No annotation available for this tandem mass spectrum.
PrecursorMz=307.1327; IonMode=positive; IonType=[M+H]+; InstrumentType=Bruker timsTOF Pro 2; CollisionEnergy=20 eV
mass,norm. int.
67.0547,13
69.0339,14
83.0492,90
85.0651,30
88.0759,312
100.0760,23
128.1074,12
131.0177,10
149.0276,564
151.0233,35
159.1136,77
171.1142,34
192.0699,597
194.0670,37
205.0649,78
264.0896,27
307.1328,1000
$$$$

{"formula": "C12H22N2O5S", "smiles": "CC(NS(=O)(=O)CC1CCOC1)C(=O)N1CCOCC1"}
